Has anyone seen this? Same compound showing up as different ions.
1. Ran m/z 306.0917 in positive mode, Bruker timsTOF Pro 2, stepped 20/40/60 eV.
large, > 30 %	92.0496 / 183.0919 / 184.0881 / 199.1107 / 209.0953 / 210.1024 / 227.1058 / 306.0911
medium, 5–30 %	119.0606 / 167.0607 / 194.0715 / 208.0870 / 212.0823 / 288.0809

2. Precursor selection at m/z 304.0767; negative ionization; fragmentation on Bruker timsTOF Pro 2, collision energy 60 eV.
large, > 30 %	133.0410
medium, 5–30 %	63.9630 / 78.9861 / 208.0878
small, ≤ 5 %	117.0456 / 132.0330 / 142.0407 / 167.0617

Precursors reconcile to 305.0844 from 306.0917 as [M+H]+; 305.0840 from 304.0767 as [M-H]-.
Q: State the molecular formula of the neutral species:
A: C14H15N3O3S
Q: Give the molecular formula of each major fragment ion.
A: from the [M-H]- precursor, 208.0878 C13H10N3-; 133.0410 C7H5N2O-; 132.0330 C7H4N2O-; 78.9861 CH3O2S-; 63.9630 O2S-
Q: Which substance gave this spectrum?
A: N-(2-methanesulfonamidophenyl)-6-methylpyridine-2-carboxamide
Q: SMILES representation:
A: Cc1cccc(C(=O)Nc2ccccc2NS(C)(=O)=O)n1
